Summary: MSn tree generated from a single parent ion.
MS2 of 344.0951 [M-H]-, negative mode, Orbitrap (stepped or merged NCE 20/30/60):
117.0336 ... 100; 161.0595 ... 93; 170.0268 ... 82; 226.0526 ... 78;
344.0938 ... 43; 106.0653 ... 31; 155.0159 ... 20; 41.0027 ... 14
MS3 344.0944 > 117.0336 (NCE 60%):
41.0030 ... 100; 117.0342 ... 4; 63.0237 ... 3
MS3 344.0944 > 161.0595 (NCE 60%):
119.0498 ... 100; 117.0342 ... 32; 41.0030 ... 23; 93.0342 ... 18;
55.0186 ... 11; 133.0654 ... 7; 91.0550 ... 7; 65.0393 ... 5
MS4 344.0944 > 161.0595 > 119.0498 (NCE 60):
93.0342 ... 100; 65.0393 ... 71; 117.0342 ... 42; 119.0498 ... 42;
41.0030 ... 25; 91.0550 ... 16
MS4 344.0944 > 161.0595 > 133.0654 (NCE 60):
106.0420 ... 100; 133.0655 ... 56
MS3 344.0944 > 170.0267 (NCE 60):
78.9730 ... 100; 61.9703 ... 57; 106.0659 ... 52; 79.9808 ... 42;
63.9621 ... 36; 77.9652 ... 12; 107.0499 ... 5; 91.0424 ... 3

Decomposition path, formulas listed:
C18H18NO4S- -(C10H13NO3S)-> C8H5O-
Q: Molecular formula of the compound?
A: C18H19NO4S
Q: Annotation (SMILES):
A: Cc1cccc(S(=O)(=O)NCCC(O)c2cc3ccccc3o2)c1
